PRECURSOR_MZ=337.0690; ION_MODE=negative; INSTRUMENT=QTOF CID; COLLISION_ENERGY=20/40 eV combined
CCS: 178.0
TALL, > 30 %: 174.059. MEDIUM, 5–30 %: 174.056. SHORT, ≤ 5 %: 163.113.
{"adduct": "[M-H]-", "formula": "C15H18N2O3S2", "fragments": "174.059 C7H12NO2S-", "smiles": "O=C(CSCc1cc(-c2cccs2)on1)NC1CCOCC1", "name": "N-(oxan-4-yl)-2-({[5-(thiophen-2-yl)-1,2-oxazol-3-yl]methyl}sulfanyl)acetamide"}
